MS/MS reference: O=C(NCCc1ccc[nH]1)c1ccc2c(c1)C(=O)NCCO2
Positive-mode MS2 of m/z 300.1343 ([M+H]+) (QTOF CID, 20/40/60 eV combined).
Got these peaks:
67.0546:3 77.0385:5 78.0341:2 79.0182:5 91.0196:2 93.0577:6 94.0657:100 119.0133:3 147.0085:30 162.0557:5 190.0504:58 207.0776:20 300.1348:6
